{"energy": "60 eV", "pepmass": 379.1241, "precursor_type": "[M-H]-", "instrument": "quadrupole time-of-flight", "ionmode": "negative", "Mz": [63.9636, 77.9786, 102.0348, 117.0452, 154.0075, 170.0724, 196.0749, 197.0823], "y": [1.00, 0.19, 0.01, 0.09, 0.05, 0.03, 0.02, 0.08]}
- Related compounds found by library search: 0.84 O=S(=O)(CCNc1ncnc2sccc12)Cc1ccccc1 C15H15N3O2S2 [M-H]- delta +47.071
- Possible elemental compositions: C13H26F2O8S (-0.7 ppm), C20H20N4O2S (+1.8 ppm), C13H20F3N6O2P (-6.2 ppm), C15H18F2N8S (-7.7 ppm); 134 CHNOPSFCl formulas within 10 ppm
- Molecular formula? C20H20N4O2S
- Assign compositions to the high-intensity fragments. 197.0823 C11H9N4-; 77.9786 CH2O2S-; 63.9636 O2S-
- Assigned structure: Cc1cc2nc(NCCS(=O)(=O)Cc3ccccc3)c3ccccc3n2n1
- Can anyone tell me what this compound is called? 2-methyl-N-(2-phenylmethanesulfonylethyl)pyrazolo[1,5-a]quinazolin-5-amine
